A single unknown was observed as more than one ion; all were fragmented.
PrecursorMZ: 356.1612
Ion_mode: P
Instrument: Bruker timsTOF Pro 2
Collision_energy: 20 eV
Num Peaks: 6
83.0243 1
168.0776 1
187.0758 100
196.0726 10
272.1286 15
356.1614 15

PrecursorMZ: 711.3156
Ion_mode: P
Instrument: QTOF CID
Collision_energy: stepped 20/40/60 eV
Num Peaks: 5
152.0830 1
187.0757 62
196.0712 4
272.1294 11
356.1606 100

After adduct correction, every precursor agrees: 355.1539 from 356.1612 as [M+H]+; 355.1542 from 711.3156 as [2M+H]+.
formula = C19H21N3O4
fragments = from the [M+H]+ precursor, 272.1286 C16H18NO3+, 196.0726 C8H10N3O3+, 187.0758 C12H11O2+
smiles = Cc1noc(C2CC(O)CN2C(=O)c2oc3c(C)ccc(C)c3c2C)n1
